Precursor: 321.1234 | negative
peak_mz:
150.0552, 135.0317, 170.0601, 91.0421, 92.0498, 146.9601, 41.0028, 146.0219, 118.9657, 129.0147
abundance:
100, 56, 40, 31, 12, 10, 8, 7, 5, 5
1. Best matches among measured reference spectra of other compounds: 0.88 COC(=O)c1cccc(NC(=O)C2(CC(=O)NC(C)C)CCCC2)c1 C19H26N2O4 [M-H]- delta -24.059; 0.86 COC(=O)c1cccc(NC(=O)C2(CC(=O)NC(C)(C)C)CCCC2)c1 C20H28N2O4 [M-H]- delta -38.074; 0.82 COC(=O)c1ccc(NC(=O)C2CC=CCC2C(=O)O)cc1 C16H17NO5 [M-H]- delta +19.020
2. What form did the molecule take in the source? [M-H]-
3. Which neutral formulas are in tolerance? C11H22N4O5S (-1.3 ppm), C12H15FN8O2 (+1.5 ppm), C9H16F2N8O3 (-2.1 ppm), C19H18N2O3 (-3.3 ppm), C12H23F4O3P (-4.4 ppm); 24 CHNOPSFCl formulas within 5 ppm
4. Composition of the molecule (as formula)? C19H18N2O3
5. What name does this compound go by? METHYL 3-[3-(1H-INDOL-4-YL)PROPANAMIDO]BENZOATE
6. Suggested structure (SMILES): COC(=O)c1cccc(NC(=O)CCc2cccc3[nH]ccc23)c1
7. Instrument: Orbitrap ID-X
8. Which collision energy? NCE 60%
